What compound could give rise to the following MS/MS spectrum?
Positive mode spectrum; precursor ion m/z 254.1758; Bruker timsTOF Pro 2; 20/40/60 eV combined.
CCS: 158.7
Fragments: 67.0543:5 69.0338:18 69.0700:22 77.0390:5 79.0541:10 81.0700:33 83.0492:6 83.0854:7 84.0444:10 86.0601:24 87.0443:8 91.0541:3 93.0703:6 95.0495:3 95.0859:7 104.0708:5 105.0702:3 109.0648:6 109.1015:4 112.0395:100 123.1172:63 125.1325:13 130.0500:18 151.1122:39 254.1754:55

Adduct [M+H-H2O]+ -> M = 254.1758 + 17.0033 = 271.1791 Da
Within 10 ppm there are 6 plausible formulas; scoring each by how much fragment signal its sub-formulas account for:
C14H25NO4 +2.7 ppm, 100%
C12H22FN5O -6.5 ppm, 43%
C7H22FN7O3 +8.4 ppm, 26%
The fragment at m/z 112.0395 argues against C12H22FN5O, since only C14H25NO4 gives a fit, namely C5H6NO2+.
Most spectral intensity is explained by C14H25NO4; it sits at +2.7 ppm with RDBE 3.
Key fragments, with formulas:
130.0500 C5H8NO3+, loss of C9H16
112.0395 C5H6NO2+, loss of C9H18O
86.0601 C4H8NO+, loss of C10H16O2
81.0700 C6H9+, loss of C8H15NO3
79.0541 C6H7+, loss of C8H17NO3
69.0700 C5H9+, loss of C9H15NO3
69.0338 C4H5O+, loss of C10H19NO2
Spectrum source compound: CCC(C)C(NC(=O)COC1CCCCC1)C(=O)O, C14H25NO4.
